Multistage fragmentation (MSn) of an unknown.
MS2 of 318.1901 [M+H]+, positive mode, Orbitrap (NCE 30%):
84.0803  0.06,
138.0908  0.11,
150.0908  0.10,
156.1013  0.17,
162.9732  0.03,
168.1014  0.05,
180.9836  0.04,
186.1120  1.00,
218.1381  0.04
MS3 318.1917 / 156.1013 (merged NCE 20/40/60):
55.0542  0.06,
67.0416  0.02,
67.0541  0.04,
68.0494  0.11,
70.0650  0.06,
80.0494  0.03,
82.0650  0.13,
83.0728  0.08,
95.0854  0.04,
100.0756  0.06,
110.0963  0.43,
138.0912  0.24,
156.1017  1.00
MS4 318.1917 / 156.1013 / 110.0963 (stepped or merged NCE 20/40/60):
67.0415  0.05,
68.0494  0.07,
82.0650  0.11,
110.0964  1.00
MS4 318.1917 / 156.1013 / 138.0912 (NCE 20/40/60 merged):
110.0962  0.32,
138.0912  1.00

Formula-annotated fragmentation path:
C15H28NO6+, minus C7H14O4 gives C8H14NO2+, minus CH2O2 gives C7H12N+
C15H28NO6+, minus C7H14O4 gives C8H14NO2+, minus H2O gives C8H12NO+
Molecular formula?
C15H27NO6
Inferred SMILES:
COCOC(C(C)C(=O)O)C1CCCN1C(=O)OC(C)(C)C
So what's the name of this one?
Monomethyl auristatin E intermediate-2
